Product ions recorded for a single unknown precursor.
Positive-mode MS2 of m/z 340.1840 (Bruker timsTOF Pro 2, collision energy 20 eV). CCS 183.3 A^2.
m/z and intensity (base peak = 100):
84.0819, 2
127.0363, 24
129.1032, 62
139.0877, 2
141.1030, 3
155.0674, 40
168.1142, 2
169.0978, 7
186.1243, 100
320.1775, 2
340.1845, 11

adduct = [M+H]+
neutral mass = 339.1758
formula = C17H23F2N3O2
rdbe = 7
groups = amide; lactam; secondary amine; benzene ring; aryl fluoride
smiles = CCC(NCC(=O)NC1CCCCNC1=O)c1ccc(F)cc1F
name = 2-{[1-(2,4-difluorophenyl)propyl]amino}-N-(2-oxoazepan-3-yl)acetamide
